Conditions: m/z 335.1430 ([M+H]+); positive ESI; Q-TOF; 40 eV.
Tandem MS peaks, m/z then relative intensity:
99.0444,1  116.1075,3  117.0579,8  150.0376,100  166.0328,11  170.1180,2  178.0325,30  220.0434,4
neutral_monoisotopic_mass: 334.1351. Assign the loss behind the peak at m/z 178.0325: C8H15NO2. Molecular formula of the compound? C17H22N2O3S. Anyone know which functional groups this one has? amide; lactam; thioether; benzene ring; morpholine. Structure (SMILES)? CCC1CN(C(=O)CCN2C(=O)CSc3ccccc32)CCO1.
